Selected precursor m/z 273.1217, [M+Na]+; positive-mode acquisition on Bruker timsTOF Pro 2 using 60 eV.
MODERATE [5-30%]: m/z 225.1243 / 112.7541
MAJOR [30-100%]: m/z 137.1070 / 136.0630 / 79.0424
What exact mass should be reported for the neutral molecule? 250.1317. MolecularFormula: C13H18N2O3. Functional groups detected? amide, methoxy, pyridine. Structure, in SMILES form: COc1cccnc1N(C)C(=O)C1CCCCO1. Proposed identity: N-(3-methoxypyridin-2-yl)-N-methyloxane-2-carboxamide.
